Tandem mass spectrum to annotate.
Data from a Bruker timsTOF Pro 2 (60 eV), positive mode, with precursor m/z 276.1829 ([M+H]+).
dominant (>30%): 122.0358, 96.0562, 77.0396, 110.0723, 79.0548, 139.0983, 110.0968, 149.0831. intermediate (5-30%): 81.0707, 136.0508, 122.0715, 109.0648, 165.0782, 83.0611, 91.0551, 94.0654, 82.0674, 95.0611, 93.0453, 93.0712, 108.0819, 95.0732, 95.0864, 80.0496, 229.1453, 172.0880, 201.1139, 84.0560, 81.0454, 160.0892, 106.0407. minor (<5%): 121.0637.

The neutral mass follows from [M+H]+ as 276.1829 - 1.0073 = 275.1756 Da.
Filtering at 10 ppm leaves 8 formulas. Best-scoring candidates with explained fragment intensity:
C11H22FN5O2 -0.5 ppm, 70%
C12H26N3O2P -2.3 ppm, 67%
C14H21N5O +3.7 ppm, 99%
C13H25NO5 +8.5 ppm, 47%
C11H25N5OS -8.6 ppm, 58%
Result: C14H21N5O explains the most MS/MS signal at +3.7 ppm, RDBE 7.
How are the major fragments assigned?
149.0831 C7H9N4+, loss of C7H13NO
139.0983 C6H11N4+, loss of C8H11NO
122.0358 C5H4N3O+, loss of C9H18N2
110.0968 C7H12N+, loss of C7H10N4O
110.0723 C5H8N3+, loss of C9H14N2O
96.0562 C4H6N3+, loss of C10H16N2O
81.0707 C6H9+, loss of C8H13N5O
79.0548 C6H7+, loss of C8H15N5O
77.0396 C6H5+, loss of C8H17N5O
The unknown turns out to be N-{4H,5H,6H,7H-pyrazolo[1,5-a]pyrazin-2-yl}-2-azaspiro[3.4]octane-1-carboxamide; its formula is C14H21N5O and its SMILES is O=C(Nc1cc2n(n1)CCNC2)C1NCC12CCCC2.
